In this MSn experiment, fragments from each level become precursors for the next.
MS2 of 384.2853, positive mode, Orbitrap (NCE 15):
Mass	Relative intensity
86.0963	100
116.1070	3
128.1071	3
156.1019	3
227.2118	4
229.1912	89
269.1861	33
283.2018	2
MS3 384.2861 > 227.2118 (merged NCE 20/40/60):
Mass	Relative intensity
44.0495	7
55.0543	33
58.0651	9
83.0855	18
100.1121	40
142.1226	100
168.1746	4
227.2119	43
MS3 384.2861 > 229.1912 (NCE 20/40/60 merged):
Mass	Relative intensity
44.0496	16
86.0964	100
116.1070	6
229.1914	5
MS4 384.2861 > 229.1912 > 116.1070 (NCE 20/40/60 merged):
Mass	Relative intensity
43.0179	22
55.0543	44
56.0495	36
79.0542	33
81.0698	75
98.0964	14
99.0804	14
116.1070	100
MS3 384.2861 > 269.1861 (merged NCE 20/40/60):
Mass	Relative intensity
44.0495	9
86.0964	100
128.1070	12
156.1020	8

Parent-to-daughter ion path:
C20H38N3O4+ -(C7H11NO3)-> C13H27N2O+
C20H38N3O4+ -(C8H13NO2)-> C12H25N2O2+ -(C6H11NO)-> C6H14NO+
C20H38N3O4+ -(C6H13NO)-> C14H25N2O3+
Adduct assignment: [M+H]+
Molecular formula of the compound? C20H37N3O4
Predicted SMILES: CCCCC(C=O)NC(=O)C(CC(C)C)NC(=O)C(CC(C)C)NC(C)=O
Name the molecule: Calpain inhibitor I
